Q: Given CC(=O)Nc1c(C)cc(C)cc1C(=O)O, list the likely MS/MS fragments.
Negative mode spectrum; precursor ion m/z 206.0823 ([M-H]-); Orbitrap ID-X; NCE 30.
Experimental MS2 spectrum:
41.0029	18	C2HO-
120.0817	100	C8H10N-
144.0817	4	C10H10N-
162.0923	10	C10H12NO-
164.0715	38	C9H10NO2-
